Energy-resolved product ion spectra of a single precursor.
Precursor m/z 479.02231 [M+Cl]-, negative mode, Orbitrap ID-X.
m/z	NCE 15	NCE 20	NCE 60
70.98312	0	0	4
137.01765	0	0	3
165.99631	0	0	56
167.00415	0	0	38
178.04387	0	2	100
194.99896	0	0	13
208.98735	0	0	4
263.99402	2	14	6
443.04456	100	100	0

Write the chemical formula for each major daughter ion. 443.04456 C17H14F3N4O3S2-; 165.99631 C7H4NO2S-
What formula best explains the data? C17H15F3N4O3S2
Structure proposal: c1(CNC(=O)c2sc3nnc(C)c(C)c3c2N)ccc(S(=O)(=O)C(F)(F)F)cc1
